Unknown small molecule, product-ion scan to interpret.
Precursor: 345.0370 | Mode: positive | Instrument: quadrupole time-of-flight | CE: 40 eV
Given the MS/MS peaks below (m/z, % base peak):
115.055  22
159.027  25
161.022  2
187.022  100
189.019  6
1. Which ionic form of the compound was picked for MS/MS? [M+H]+
2. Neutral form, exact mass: 344.0289
3. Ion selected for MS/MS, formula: C16H13N2O3S2+
4. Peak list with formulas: 187.022 C11H7OS+; 159.027 C10H7S+
5. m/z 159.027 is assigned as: C10H7S+
6. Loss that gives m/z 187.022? C5H6N2O2S
7. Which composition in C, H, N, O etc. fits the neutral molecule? C16H12N2O3S2
8. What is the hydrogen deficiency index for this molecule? 12
9. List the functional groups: carboxylic acid, amide, benzene ring, thiophene, thiazole
10. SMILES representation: O=C(O)c1csc(CNC(=O)c2sccc2-c2ccccc2)n1
11. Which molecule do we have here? 2-{[(3-phenylthiophen-2-yl)formamido]methyl}-1,3-thiazole-4-carboxylic acid
